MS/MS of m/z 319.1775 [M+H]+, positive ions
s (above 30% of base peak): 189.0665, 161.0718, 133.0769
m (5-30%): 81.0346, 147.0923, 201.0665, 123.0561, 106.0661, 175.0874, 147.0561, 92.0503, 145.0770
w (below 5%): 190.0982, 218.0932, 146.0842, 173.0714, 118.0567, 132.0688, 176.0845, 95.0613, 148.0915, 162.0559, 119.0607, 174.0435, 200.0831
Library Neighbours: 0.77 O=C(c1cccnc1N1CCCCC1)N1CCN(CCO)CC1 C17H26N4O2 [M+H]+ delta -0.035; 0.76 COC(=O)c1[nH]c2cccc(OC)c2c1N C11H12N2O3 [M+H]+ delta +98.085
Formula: C16H22N4O3
Groups: amide; methoxy; tertiary amine; pyrrolidine; furan; pyrazole
Smiles: COC1CCN(Cc2cn(C)nc2C(=O)NCc2ccoc2)C1
Instrument: Bruker timsTOF Pro 2
Collision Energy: 40 eV
